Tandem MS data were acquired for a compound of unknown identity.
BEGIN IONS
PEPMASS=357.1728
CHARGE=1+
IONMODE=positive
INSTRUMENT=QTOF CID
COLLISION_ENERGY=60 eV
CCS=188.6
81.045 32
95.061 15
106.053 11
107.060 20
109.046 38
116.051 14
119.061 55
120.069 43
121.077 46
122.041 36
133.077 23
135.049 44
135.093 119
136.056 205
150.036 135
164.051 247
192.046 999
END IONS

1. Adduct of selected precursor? [M+H]+
2. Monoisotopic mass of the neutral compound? 356.1649
3. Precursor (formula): C19H22FN4O2+
4. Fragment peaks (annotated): 192.046 C10H7FNO2+, 164.051 C9H7FNO+, 150.036 C8H5FNO+, 136.056 C8H7FN+, 135.049 C8H6FN+, 122.041 C7H5FN+, 120.069 C7H8N2+, 109.046 C7H6F+
5. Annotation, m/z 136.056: C8H7FN+
6. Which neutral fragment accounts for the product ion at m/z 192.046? C9H15N3
7. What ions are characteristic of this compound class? 109.046 = fluorobenzyl
8. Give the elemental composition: C19H21FN4O2
9. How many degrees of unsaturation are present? 11
10. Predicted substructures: amide; lactam; benzene ring; imidazole; aryl fluoride
11. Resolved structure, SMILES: c1cnc2n1CC(CN(C)C(=O)c1cc3c(cc1F)NC(=O)CC3)CC2
